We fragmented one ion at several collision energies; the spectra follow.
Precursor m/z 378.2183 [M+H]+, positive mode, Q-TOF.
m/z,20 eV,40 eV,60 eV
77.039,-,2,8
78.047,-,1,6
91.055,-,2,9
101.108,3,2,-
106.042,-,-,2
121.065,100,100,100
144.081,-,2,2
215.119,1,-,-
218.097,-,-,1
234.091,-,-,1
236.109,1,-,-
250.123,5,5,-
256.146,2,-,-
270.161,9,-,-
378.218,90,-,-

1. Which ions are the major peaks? 121.065 C8H9O+
2. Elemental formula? C23H27N3O2
3. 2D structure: COc1ccc(CN2CCCN(C(=O)Cc3c[nH]c4ccccc34)CC2)cc1
